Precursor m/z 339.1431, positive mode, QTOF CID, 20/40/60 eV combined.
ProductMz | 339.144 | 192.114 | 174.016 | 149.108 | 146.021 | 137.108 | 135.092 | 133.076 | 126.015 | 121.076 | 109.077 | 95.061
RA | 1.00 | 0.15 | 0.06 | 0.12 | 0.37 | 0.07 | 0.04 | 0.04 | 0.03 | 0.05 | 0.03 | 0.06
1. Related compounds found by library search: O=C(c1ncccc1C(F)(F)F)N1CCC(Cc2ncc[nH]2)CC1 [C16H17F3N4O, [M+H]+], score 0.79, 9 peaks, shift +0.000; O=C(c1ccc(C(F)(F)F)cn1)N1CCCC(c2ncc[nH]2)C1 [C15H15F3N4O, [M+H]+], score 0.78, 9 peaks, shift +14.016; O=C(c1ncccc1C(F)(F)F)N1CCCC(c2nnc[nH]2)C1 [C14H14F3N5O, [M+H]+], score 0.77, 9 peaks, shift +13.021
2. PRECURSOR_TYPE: [M+H]+
3. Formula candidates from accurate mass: C11H23N4O6P (+0.9 ppm), C16H17F3N4O (+1.1 ppm), C17H26Cl2F2 (-6.3 ppm), C9H22F3N4O4P (+8.1 ppm), C13H21F3N4OS (-8.9 ppm); 60 CHNOPSFCl formulas within 10 ppm
4. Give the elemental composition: C16H17F3N4O
5. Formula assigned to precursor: C16H18F3N4O+
6. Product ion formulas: 192.114 C10H14N3O+, 149.108 C9H13N2+, 146.021 C6H3F3N+, 137.108 C8H13N2+, 95.061 C5H7N2+
7. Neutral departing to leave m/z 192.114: C6H4F3N
8. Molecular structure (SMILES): Cn1ccnc1C1CCCN(C(=O)c2ncccc2C(F)(F)F)C1
